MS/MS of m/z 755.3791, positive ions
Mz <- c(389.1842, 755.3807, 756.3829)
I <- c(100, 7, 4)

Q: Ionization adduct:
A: [2M+Na]+
Q: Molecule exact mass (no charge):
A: 366.1943
Q: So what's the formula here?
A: C22H26N2O3
Q: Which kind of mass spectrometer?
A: Bruker timsTOF Pro 2
Q: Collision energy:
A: stepped 20/40/60 eV
Q: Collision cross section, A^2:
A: 275.5
